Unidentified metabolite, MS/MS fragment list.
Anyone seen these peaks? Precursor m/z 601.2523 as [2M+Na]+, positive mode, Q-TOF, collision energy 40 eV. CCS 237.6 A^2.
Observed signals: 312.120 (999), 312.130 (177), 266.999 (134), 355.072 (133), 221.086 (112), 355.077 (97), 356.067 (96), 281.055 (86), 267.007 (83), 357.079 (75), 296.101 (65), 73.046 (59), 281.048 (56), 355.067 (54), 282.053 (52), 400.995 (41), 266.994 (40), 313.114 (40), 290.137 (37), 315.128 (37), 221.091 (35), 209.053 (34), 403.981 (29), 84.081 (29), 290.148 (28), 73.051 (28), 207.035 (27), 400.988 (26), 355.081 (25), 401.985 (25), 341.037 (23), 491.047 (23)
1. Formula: C16H19NO4
2. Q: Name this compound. 1-[2-(3-methoxyphenyl)cyclopropanecarbonyl]pyrrolidine-3-carboxylic acid
3. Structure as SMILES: C1(c2cccc(OC)c2)CC1C(=O)N1CCC(C(=O)O)C1
